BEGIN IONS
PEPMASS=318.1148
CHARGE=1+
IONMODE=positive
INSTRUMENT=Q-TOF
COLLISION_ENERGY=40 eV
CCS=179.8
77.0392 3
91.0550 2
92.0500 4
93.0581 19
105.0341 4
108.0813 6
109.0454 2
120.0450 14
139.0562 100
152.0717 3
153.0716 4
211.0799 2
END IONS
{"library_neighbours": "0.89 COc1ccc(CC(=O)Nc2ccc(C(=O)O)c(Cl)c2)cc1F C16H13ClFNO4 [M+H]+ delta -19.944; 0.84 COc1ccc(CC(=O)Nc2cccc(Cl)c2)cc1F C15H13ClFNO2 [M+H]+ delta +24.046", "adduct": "[M+H]+", "candidate_formulas": "C12H26Cl2NO2P (-0.9 ppm), C17H16FNO4 (+3.7 ppm), C7H15ClF3N9 (-5.0 ppm); 49 CHNOPSFCl formulas within 10 ppm", "formula": "C17H16FNO4", "smiles": "COC(=O)c1ccc(NC(=O)Cc2ccc(OC)c(F)c2)cc1"}
